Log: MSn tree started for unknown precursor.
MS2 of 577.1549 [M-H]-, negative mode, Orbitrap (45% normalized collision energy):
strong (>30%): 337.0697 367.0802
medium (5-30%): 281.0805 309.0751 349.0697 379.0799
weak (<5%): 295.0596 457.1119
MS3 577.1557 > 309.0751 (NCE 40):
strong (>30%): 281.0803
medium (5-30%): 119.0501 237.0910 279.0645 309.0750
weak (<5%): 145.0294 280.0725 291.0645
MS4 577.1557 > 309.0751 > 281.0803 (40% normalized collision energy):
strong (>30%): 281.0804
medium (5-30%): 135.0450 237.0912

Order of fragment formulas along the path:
C27H29O14- -(C9H16O9)-> C18H13O5- -(CO)-> C17H13O4-
- Best-fit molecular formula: C27H30O14
- Compound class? Phenylpropanoids and polyketides > Flavonoids > Flavonoid glycosides
- So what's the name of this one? chrisin-6,8-C-glycoside
- Structural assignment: O=c1cc(-c2ccccc2)oc2c(C3OC(CO)C(O)C(O)C3O)c(O)c(C3OC(CO)C(O)C(O)C3O)c(O)c12
- Reported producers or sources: Passiflora quadrangularis, Lychnophora ericoides
